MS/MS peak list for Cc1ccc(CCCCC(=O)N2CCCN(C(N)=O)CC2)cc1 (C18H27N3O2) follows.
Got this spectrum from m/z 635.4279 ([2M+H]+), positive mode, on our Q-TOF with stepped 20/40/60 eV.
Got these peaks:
large (30-100%) at m/z 318.2185 [C18H28N3O2+] / 101.1079 [C5H13N2+].
medium (5-30%) at m/z 301.1919 [C18H25N2O2+] / 275.2125 [C17H27N2O+] / 127.0874 [C6H11N2O+] / 144.1140 [C6H14N3O+].
small (0-5%) at m/z 201.0921 / 175.1130 [C12H15O+] / 131.0862 [C10H11+] / 99.0924 [C5H11N2+].
